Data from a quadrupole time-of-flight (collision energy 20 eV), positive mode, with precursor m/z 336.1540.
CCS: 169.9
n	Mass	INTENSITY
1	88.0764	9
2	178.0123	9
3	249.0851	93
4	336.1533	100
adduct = [M+H]+
candidate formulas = C14H20F3N3O3 (+3.1 ppm), C14H23F2N3O2S (-3.5 ppm), C11H25Cl2F2N5 (+3.6 ppm), C8H21F3N7O2P (+6.2 ppm), C17H17N7O (-8.2 ppm); 45 CHNOPSFCl formulas within 10 ppm
formula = C14H20F3N3O3
fragments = 249.0851 C10H12F3N2O2+, 178.0123 C6H3F3NO2+, 88.0764 C4H10NO+
groups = amide; tertiary amine; morpholine; trifluoromethyl
smiles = C(=O)(NCC(C)(C)N1CCOCC1)c1c(C)noc1C(F)(F)F
